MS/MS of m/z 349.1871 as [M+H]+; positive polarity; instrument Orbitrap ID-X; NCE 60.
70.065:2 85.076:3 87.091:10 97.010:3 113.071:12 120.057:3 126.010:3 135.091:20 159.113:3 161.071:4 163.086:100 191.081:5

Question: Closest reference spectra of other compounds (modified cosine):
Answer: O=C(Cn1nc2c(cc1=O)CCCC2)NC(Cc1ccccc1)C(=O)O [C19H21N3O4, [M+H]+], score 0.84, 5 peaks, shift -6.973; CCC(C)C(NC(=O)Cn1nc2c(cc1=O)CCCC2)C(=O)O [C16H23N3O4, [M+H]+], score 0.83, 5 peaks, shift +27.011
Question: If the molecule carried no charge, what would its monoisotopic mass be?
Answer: 348.1798
Question: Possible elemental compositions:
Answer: C17H24N4O4 (+0.2 ppm), C14H28ClF3N2O2 (+2.0 ppm), C12H27F3N4O2S (-2.5 ppm), C12H24F4N4O3 (+3.9 ppm), C15H29N2O5P (-4.6 ppm); 21 CHNOPSFCl formulas within 5 ppm
Question: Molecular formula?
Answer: C17H24N4O4
Question: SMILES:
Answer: O=C(C1CCc2nn(C)c(=O)cc2C1)N1CCN(C(=O)OCC)CC1
Question: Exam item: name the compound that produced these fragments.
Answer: ethyl 4-(2-methyl-3-oxo-2,3,5,6,7,8-hexahydrocinnoline-6-carbonyl)piperazine-1-carboxylate
